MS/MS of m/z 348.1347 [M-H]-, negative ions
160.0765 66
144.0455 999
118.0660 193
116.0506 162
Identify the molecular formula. C20H19N3O3. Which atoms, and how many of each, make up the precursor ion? C20H18N3O3-. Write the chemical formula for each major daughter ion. 144.0455 C9H6NO-, 118.0660 C8H8N-, 116.0506 C8H6N-. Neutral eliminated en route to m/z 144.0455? C11H12N2O2. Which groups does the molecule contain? amide; benzene ring; pyridine. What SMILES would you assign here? N(C(=O)c1cc2ccccc2c(=O)[nH]1)C(C)c1cccc(NC(C)=O)c1. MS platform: Bruker timsTOF Pro 2. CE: 60 eV. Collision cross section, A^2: 181.9.
